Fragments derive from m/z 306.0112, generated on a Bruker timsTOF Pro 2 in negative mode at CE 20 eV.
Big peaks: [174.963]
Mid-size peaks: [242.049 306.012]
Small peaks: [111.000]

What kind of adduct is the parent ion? [M-H]-. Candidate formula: C13H10ClN3O2S. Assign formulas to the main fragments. 174.963 C6H4ClO2S-, 111.000 C6H4Cl-. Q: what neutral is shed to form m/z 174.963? C7H5N3. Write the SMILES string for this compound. c1ccc2[nH]c(NS(=O)(=O)c3cccc(Cl)c3)nc2c1.
